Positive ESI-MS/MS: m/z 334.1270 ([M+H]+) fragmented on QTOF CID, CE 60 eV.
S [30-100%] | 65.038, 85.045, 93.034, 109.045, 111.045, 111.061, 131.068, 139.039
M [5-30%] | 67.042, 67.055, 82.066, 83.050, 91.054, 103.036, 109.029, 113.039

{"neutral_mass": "333.1188", "formula": "C15H18F3NO4", "smiles": "Cc1cc(CNC(=O)C2CCCC(C(F)(F)F)C2)oc1C(=O)O"}
